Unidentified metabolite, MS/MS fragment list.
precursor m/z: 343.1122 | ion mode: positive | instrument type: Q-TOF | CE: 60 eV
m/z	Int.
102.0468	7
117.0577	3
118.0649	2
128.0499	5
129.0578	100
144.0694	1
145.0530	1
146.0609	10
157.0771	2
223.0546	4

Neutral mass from [M+H]+: 343.1122 - 1.0073 = 342.1049 Da.
The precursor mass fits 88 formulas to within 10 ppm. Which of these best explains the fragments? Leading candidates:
C13H13F3N6O2 -0.8 ppm, 100%
C18H18N2O3S +3.2 ppm, 97%
C10H14N8O6 +3.8 ppm, 100%
C14H18N2O8 -4.1 ppm, 100%
Same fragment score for C18H18N2O3S and C10H14N8O6; reported formula C18H18N2O3S (error +3.2 ppm, RDBE 11).
Subformula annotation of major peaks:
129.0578 C9H7N+, loss of C9H12NO3S
128.0499 C9H6N+, loss of C9H13NO3S
117.0577 C8H7N+, loss of C10H12NO3S
102.0468 C8H6+, loss of C10H13N2O3S
The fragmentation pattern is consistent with CN(C(CO)c1ccccc1)S(=O)(=O)c1cccc2cnccc12, formula C18H18N2O3S.
